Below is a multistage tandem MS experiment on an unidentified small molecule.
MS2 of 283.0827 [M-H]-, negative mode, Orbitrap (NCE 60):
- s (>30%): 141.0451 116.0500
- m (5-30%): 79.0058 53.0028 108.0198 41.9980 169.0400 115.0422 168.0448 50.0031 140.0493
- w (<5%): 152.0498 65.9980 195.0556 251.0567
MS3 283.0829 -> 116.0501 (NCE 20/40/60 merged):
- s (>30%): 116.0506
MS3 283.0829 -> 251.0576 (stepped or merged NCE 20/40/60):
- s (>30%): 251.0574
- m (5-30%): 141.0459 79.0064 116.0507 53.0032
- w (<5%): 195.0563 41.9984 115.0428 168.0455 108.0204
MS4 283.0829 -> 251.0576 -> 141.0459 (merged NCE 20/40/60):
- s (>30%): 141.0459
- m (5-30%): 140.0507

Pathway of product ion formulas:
C14H11N4O3- -(C6H5N3O3)-> C8H6N-
C14H11N4O3- -(CH4O)-> C13H7N4O2- -(C4H2N2O2)-> C9H5N2-
FORMULA: C14H12N4O3
SMILES: COC(=O)c1[nH]ncc1NC(=O)c1ccc2cc[nH]c2c1
